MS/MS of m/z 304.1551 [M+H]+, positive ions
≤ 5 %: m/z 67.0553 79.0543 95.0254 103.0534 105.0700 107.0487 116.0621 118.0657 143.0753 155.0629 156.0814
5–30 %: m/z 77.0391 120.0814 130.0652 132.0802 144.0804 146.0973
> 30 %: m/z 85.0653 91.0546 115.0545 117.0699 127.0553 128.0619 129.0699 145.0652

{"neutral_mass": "303.1471", "formula": "C17H21NO4", "diagnostic_ions": "91.0546 = benzyl/tropylium", "smiles": "O=C(O)C1CN(C(=O)C2CCCCO2)CC1c1ccccc1", "instrument": "Bruker timsTOF Pro 2", "collision_energy": "60 eV", "ccs": "171.4"}
